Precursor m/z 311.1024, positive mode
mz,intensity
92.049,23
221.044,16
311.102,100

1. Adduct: [M+H]+
2. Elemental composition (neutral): C17H14N2O4
3. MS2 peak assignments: 92.049 C6H6N+
4. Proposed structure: COc1cccc2cc(C(=O)NCc3cccnc3)c(=O)oc12
5. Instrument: Orbitrap ID-X
6. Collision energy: 20% (normalized)
